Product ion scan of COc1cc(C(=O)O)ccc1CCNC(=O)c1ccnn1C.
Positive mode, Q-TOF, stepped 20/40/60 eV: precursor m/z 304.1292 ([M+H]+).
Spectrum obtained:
77.0386   86 C6H5+, 83.0608   86 C4H7N2+, 103.0546   116 C8H7+, 105.0700   127 C8H9+, 109.0399   1000 C5H5N2O+, 133.0656   79 C9H9O+, 149.0599   289 C9H9O2+, 161.0602   720 C10H9O2+, 178.0867   117 C10H12NO2+, 179.0710   343 C10H11O3+, 286.1191   531 C15H16N3O3+, 304.1293   646 C15H18N3O4+
